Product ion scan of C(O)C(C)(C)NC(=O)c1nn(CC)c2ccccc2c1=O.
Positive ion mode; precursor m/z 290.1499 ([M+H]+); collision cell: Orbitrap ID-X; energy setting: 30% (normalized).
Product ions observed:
72.081 , 16 [C4H10N+]
172.051 , 4 [C9H6N3O+]
173.071 , 9 [C10H9N2O+]
200.082 , 44 [C11H10N3O+]
201.066 , 6 [C11H9N2O2+]
218.093 , 28 [C11H12N3O2+]
219.077 , 100
272.140 , 12 [C15H18N3O2+]
